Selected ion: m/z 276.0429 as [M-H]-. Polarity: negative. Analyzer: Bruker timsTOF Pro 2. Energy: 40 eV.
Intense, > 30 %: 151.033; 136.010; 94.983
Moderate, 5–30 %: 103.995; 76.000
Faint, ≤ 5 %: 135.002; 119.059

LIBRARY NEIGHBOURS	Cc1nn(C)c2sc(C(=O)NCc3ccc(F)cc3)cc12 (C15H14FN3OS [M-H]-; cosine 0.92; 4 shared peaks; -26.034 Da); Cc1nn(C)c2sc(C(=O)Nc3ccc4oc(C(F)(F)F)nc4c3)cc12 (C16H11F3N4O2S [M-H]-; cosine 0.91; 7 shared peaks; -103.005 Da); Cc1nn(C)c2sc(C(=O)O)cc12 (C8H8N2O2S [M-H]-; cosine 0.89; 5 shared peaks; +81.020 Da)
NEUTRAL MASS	277.0497
CANDIDATE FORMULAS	C10H10F3N3OS (+1.8 ppm), C7H9ClFN7O2 (+4.1 ppm), C10H13FNO5P (-4.9 ppm); 45 CHNOPSFCl formulas within 10 ppm
FORMULA	C10H10F3N3OS
PRECURSOR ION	C10H9F3N3OS-
FRAGMENTS	151.033 C7H7N2S-, 136.010 C6H4N2S-, 103.995 C3F2NO-
GROUPS	amide, thiophene, pyrazole, trifluoromethyl
SMILES	Cc1nn(C)c2sc(C(=O)NCC(F)(F)F)cc12
